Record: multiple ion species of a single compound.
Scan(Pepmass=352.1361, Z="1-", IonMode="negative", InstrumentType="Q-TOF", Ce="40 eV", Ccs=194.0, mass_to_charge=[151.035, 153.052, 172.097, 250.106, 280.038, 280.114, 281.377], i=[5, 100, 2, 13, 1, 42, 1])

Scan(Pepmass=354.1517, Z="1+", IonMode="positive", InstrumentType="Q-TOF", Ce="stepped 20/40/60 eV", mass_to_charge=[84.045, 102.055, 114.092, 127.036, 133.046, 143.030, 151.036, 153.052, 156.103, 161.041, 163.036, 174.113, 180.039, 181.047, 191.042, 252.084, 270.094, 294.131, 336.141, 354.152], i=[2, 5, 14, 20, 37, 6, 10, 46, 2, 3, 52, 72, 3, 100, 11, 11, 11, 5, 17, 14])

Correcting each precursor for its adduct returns 353.1434 from 352.1361 as [M-H]-, 353.1444 from 354.1517 as [M+H]+.
formula	C18H21F2NO4
fragments	from the [M+H]+ precursor, 181.047 C10H7F2O+, 174.113 C8H16NO3+, 163.036 C10H5F2+, 153.052 C9H7F2+, 127.036 C7H5F2+
smiles	O=C(O)CCN(C(=O)C1CC1c1ccc(F)c(F)c1)C1CCOCC1
